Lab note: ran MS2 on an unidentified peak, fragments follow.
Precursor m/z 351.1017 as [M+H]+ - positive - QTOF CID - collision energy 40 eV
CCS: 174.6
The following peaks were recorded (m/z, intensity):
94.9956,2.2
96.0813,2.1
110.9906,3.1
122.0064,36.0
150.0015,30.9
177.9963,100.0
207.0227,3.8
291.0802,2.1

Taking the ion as [M+H]+, the neutral mass is 351.1017 - 1.0073 = 350.0944 Da.
Accurate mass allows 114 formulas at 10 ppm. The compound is C16H18N2O5S (+2.2 ppm, 9 rings plus double bonds).
Observed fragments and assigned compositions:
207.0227 C9H7N2O2S+, loss of C7H12O3
177.9963 C8H4NO2S+, loss of C8H15NO3
150.0015 C7H4NOS+, loss of C9H15NO4
122.0064 C6H4NS+, loss of C10H15NO5
Answer: C16H18N2O5S, C(CN(CC1CCCO1)C(=O)c1ncoc1-c1cccs1)C(=O)O
